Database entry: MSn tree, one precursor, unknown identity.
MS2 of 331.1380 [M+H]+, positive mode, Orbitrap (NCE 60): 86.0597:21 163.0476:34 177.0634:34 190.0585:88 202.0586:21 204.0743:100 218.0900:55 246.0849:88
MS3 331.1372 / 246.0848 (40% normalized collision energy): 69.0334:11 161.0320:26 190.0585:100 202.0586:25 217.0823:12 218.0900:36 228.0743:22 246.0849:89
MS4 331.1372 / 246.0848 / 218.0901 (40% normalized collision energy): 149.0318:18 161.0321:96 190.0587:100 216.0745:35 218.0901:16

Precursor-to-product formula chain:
C14H18F3N4O2+, minus C4H7NO gives C10H11F3N3O+, minus CO gives C9H11F3N3+
formula	C14H17F3N4O2
smiles	Cc1nc(N2CCOC(C(=O)NC3CC3)C2)cc(C(F)(F)F)n1
